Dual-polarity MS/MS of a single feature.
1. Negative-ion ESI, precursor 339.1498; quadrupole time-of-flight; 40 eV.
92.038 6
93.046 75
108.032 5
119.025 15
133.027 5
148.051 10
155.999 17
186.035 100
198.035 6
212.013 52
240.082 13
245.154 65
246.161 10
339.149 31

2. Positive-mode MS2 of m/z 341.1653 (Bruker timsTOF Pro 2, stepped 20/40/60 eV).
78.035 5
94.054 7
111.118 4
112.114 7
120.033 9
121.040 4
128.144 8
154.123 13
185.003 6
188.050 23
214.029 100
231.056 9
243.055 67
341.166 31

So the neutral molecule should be 340.1571 from 339.1498 as [M-H]-, 340.1580 from 341.1653 as [M+H]+.
formula: C15H24N4O3S
fragments: from the [M+H]+ precursor, 243.055 C8H11N4O3S+; 154.123 C9H16NO+; 128.144 C8H18N+; 120.033 C6H4N2O+; 94.054 C5H6N2+
smiles: CNS(=O)(=O)c1ccc(NC(=O)N2CC(C)(C)C2C(C)C)nc1
name: 3,3-dimethyl-N-[5-(methylsulfamoyl)pyridin-2-yl]-2-(propan-2-yl)azetidine-1-carboxamide
